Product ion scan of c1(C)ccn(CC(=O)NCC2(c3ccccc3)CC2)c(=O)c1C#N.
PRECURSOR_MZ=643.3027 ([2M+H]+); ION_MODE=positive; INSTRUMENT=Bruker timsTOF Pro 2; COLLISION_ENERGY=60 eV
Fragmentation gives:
Faint (<5%): 103.0535 [C8H7+],148.1093,148.1237 | Moderate (5-30%): 119.0620 [C7H7N2+],131.0865 [C10H11+],148.1126 [C10H14N+] | Intense (>30%): 147.0562 [C8H7N2O+],175.0514 [C9H7N2O2+]
